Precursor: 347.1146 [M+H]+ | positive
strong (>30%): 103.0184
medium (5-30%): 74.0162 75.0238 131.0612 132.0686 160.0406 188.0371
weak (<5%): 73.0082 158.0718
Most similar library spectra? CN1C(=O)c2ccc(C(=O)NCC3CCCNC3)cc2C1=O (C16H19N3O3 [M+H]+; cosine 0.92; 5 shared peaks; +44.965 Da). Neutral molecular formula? C19H14N4O3. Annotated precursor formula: C19H15N4O3+. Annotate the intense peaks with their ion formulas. 160.0406 C9H6NO2+, 131.0612 C8H7N2+, 103.0184 C7H3O+, 75.0238 C6H3+, 74.0162 C6H2+. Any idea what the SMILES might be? CN1C(=O)c2ccc(C(=O)N3CCn4c3nc3ccccc34)cc2C1=O. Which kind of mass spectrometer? Bruker timsTOF Pro 2. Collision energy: 60 eV. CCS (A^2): 185.5.
